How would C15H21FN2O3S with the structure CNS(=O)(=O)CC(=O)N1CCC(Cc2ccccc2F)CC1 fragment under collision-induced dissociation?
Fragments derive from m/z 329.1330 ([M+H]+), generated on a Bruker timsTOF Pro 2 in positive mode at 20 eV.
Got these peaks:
```
> 192.1191: 12
> 206.1349: 4
> 220.1140: 10
> 234.1295: 5
> 298.0916: 100
> 300.0897: 7
> 329.1330: 6
```
Ion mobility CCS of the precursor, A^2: 176.8
